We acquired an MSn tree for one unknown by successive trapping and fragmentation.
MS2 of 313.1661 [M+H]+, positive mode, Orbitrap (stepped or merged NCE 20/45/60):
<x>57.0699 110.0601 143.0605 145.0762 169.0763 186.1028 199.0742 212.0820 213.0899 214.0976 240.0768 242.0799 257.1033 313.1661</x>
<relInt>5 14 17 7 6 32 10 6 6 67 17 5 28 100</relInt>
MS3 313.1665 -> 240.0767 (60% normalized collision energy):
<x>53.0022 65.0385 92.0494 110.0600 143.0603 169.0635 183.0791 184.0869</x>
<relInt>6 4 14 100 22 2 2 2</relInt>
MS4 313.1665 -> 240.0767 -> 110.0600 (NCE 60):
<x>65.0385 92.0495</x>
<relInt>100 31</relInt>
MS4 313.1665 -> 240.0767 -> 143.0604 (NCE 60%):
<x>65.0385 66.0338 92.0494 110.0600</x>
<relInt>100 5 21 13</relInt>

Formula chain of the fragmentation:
C17H21N4O2+ -(C4H11N)-> C13H10N3O2+
formula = C17H20N4O2
smiles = CCC(C)NC(=O)c1cc2c(=O)n3cccc(C)c3nc2n1C
